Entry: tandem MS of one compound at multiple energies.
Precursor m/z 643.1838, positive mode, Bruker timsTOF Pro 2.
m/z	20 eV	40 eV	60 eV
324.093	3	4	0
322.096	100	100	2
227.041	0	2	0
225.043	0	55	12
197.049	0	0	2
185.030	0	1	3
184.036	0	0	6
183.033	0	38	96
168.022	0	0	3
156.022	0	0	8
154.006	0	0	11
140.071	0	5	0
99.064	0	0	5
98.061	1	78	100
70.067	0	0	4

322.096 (C15H17ClN3O3+) rules the low-energy spectrum, and 98.061 (C5H8NO+) rules the high-energy one.
Q: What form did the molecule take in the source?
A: [2M+H]+
Q: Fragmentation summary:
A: 322.096 C15H17ClN3O3+, 225.043 C10H10ClN2O2+, 183.033 C8H8ClN2O+, 98.061 C5H8NO+
Q: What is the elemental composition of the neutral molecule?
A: C15H16ClN3O3
Q: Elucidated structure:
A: COc1c(Cl)cccc1-c1noc(CC2CCCC(=O)N2)n1
Q: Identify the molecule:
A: 6-{[3-(3-chloro-2-methoxyphenyl)-1,2,4-oxadiazol-5-yl]methyl}piperidin-2-one
